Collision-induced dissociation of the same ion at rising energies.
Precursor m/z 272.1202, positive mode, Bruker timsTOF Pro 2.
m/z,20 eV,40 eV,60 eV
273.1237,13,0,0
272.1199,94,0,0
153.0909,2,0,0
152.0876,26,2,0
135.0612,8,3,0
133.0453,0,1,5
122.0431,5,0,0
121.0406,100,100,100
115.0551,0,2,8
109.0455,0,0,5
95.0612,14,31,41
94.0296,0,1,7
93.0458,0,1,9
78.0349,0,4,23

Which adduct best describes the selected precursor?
[M+H]+
So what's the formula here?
C15H14FN3O
SMILES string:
O=C(Nc1cccnc1)NC1(c2ccccc2F)CC1
